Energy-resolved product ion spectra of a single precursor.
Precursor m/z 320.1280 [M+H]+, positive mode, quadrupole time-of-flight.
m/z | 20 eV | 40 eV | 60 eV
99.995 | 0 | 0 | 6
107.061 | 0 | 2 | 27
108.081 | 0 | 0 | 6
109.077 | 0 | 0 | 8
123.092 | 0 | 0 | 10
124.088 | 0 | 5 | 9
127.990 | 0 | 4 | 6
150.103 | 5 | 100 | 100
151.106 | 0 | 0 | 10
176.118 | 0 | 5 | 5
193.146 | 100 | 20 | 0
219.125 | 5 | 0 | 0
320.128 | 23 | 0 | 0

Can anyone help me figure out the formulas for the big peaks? 193.146 C10H17N4+, 107.061 C6H7N2+
Neutral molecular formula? C15H18ClN5O
Which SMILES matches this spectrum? Cc1cc(C)nc(N2CCN(C(=O)c3cc(Cl)c[nH]3)CC2)n1
Known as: 2-[4-(4-chloro-1H-pyrrole-2-carbonyl)piperazin-1-yl]-4,6-dimethylpyrimidine
